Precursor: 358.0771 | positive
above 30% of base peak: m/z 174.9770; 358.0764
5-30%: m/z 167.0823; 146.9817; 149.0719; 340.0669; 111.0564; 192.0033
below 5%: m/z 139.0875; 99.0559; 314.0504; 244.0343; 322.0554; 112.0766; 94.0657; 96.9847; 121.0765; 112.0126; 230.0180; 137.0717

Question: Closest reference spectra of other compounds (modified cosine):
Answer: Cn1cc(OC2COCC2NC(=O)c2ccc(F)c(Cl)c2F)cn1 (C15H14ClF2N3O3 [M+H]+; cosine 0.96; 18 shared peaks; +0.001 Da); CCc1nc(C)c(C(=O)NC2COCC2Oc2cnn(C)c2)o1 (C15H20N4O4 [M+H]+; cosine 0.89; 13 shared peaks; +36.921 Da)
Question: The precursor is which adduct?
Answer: [M+H]+
Question: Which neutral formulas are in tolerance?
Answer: C15H14ClF2N3O3 (+1.8 ppm), C13H19ClF2NO4P (-2.8 ppm), C19H11N5OS (+3.9 ppm), C9H15ClF2N7O2P (+4.7 ppm), C12H13F5N3O2P (+9.2 ppm); 116 CHNOPSFCl formulas within 10 ppm
Question: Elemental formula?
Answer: C15H14ClF2N3O3
Question: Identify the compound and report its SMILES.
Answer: Cn1cc(OC2COCC2NC(=O)c2cc(F)c(Cl)cc2F)cn1
Question: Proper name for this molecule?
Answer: 4-chloro-2,5-difluoro-N-[(3S,4S)-4-[(1-methyl-1H-pyrazol-4-yl)oxy]oxolan-3-yl]benzamide
Question: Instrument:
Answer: Bruker timsTOF Pro 2
Question: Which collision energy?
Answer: stepped 20/40/60 eV
Question: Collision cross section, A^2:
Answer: 179.8
